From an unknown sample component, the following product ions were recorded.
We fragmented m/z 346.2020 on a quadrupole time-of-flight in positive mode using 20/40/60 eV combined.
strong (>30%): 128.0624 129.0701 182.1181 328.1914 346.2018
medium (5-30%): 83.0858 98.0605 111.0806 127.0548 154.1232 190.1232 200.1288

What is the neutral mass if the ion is [M+H]+? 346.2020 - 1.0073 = 345.1947 Da.
Candidate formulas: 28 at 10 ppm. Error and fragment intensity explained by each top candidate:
C13H27N7O2S +0.1 ppm, 63%
C20H27NO4 +2.1 ppm, 100%
C13H24FN7O3 +6.5 ppm, 73%
C16H23N7O2 +9.9 ppm, 66%
C20H27NO4 was retained as the molecular formula: +2.1 ppm, RDBE 8, best fragment agreement.
Explaining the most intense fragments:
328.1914 C20H26NO3+, loss of water (H2O)
190.1232 C12H16NO+, loss of C8H12O3
182.1181 C10H16NO2+, loss of C10H12O2
129.0701 C10H9+, loss of C10H19NO4
128.0624 C10H8+, loss of C10H20NO4
127.0548 C10H7+, loss of C10H21NO4
98.0605 C5H8NO+, loss of C15H20O3
Hence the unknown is c1ccc2c(c1)CCC21CN(C(=O)C(CC(=O)O)CC(C)C)CCO1, corresponding to C20H27NO4.
